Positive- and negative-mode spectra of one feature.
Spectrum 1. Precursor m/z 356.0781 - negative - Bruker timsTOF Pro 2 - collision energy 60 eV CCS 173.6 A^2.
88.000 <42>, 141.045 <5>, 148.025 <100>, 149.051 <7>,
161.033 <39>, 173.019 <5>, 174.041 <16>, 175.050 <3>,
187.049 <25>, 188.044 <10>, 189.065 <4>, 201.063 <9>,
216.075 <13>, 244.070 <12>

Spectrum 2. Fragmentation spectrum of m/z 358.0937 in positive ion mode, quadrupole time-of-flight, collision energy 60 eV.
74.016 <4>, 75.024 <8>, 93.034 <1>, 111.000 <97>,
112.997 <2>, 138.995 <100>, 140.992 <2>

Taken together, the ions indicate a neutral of 357.0854 from 356.0781 as [M-H]-, 357.0864 from 358.0937 as [M+H]+.
FORMULA	C16H15ClF3N3O
FRAGMENTS	from the [M+H]+ precursor, 138.995 C7H4ClO+
SMILES	O=C(c1ccccc1Cl)N1CCCC(c2ncc(C(F)(F)F)[nH]2)C1
